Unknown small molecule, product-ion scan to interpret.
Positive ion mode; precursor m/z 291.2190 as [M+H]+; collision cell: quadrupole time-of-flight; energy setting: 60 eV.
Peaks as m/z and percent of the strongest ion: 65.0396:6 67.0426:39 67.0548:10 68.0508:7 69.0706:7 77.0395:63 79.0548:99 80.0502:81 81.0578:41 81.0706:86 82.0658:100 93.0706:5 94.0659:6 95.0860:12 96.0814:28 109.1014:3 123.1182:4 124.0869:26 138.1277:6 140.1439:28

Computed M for [M+H]+: 291.2190 - 1.0073 = 290.2117
Mass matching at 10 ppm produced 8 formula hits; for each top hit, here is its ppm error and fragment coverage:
C13H27FN4O2 -0.3 ppm, 59%
C14H31N2O2P -2.0 ppm, 65%
C16H26N4O +3.7 ppm, 82%
C13H30N4OS -8.0 ppm, 49%
C9H23FN10 +9.0 ppm, 82%
Coverage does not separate C16H26N4O from C9H23FN10; the formula is C16H26N4O (+3.7 ppm, RDBE 6).
Here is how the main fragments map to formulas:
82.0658 C5H8N+, loss of C11H19N3O
81.0706 C6H9+, loss of C10H18N4O
81.0578 C5H7N+, loss of C11H20N3O
80.0502 C5H6N+, loss of C11H21N3O
79.0548 C6H7+, loss of C10H20N4O
77.0395 C6H5+, loss of C10H22N4O
67.0426 C4H5N+, loss of C12H22N3O
Formula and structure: C16H26N4O; c1[nH]nnc1CCCCC(=O)N1CCC2(CCC(C)C2)C1
